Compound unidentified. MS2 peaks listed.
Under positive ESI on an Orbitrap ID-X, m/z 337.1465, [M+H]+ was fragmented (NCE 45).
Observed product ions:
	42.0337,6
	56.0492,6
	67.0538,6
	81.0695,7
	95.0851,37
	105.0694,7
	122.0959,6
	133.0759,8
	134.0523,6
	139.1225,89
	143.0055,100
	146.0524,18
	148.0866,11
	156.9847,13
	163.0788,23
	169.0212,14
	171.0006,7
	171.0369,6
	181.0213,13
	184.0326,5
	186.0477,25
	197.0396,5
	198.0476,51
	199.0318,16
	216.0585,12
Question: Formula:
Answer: C18H22ClFN2O
Question: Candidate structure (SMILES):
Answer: CC1(C#N)CCC(NC2CCOC2c2ccc(Cl)c(F)c2)CC1
